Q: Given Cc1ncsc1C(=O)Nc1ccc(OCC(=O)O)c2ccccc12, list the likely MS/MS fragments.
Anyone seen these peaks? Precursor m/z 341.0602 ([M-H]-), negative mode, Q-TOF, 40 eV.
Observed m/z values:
70.996 <61> | 98.007 <94> | 128.051 <67> | 156.046 <41> | 157.053 <39> | 184.041 <999> | 198.057 <31> | 238.033 <134> | 281.039 <71> | 282.047 <166> | 283.054 <101>
